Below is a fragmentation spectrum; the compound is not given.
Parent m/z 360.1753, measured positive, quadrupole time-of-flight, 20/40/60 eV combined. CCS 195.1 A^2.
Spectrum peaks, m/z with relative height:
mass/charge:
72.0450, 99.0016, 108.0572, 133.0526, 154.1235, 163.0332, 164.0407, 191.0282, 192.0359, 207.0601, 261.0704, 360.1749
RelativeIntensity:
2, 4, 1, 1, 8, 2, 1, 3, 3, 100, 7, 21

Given [M+H]+, one obtains M = 360.1753 - 1.0073 = 359.1680 Da.
63 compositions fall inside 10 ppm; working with C19H25N3O2S (+3.6 ppm; RDBE 9).
Interpreting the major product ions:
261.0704 C13H13N2O2S+, loss of C6H13N
207.0601 C10H11N2OS+, loss of C9H15NO
154.1235 C9H16NO+, loss of C10H10N2OS
99.0016 C3H3N2S+, loss of C16H23NO2
Rough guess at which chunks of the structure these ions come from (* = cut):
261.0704 *C(=O)CCSc1nccn1-c1cccc(OC)c1
207.0601 *Sc1nccn1-c1cccc(OC)c1
154.1235 *CCC(=O)NC1CCCCC1
99.0016 *Sc1nccn1*
Formula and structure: C19H25N3O2S; COc1cccc(-n2ccnc2SCCC(=O)NC2CCCCC2)c1
